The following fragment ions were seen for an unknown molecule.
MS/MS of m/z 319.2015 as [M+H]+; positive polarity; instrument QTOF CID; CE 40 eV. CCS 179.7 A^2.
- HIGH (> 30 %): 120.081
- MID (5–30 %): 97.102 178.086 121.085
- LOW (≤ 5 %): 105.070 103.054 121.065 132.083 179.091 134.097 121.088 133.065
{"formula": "C18H26N2O3", "smiles": "CC1CCCC(OCC(=O)NC(Cc2ccccc2)C(N)=O)C1"}
